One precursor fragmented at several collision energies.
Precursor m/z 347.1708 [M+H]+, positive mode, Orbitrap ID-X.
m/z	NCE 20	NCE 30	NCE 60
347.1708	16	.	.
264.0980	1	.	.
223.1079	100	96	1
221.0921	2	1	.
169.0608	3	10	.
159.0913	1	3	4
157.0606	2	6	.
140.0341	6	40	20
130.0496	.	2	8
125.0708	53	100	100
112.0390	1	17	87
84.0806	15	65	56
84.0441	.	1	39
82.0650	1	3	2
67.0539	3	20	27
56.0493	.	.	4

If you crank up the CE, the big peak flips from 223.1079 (C11H15N2O3+) to 125.0708 (C6H9N2O+).
FRAGMENTS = 223.1079 C11H15N2O3+, 140.0341 C6H6NO3+, 125.0708 C6H9N2O+, 112.0390 C5H6NO2+, 84.0806 C5H10N+, 84.0441 C4H6NO+, 67.0539 C5H7+
FORMULA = C17H22N4O4
SMILES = C1CC(=O)N(CC(=O)N2CCC(Oc3ncc(CC)cn3)CC2)C1=O
